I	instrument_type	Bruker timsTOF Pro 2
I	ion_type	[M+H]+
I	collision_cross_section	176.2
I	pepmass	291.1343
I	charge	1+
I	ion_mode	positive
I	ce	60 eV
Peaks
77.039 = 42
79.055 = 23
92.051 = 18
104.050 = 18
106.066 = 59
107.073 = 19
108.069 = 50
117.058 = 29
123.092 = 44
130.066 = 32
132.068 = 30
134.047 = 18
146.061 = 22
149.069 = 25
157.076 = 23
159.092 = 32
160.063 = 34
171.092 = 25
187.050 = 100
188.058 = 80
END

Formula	C15H18N2O4
Smiles	CC(=O)N(C)c1cccc(NC(=O)C2(C(=O)O)CCC2)c1
